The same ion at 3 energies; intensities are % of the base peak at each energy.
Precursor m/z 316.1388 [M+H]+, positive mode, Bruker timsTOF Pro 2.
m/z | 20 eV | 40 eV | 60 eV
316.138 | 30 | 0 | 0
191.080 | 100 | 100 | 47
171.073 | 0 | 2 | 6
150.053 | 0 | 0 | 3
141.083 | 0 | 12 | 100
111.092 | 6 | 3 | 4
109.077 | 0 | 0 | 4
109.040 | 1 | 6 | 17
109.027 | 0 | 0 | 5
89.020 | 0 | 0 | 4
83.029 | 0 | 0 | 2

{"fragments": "191.080 C8H10F3N2+, 109.040 C5H5N2O+", "formula": "C13H16F3N5O", "smiles": "Cc1cc(C(=O)NC(c2c(C)nn(C)c2C)C(F)(F)F)[nH]n1", "name": "3-methyl-N-[2,2,2-trifluoro-1-(1,3,5-trimethyl-1H-pyrazol-4-yl)ethyl]-1H-pyrazole-5-carboxamide"}
